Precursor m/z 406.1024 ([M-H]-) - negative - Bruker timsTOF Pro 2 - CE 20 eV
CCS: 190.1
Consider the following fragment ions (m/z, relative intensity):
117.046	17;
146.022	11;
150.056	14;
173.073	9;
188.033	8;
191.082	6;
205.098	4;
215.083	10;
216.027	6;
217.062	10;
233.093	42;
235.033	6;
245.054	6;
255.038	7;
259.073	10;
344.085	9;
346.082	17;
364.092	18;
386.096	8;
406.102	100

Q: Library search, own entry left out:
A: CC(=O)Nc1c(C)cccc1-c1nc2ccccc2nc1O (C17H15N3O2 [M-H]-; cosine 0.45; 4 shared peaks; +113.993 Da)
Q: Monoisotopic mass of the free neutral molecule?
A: 407.1093
Q: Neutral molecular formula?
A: C19H16F3N3O4
Q: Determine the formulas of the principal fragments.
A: 364.092 C17H13F3N3O3-; 346.082 C19H12N3O4-; 233.093 C12H13N2O3-; 217.062 C11H9N2O3-; 215.083 C12H11N2O2-; 173.073 C10H9N2O-; 150.056 C8H8NO2-; 146.022 C6H3F3N-
Q: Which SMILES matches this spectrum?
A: CC(=O)N1CC(C(=O)NCC(=O)Nc2ccc(F)c(F)c2F)Oc2ccccc21
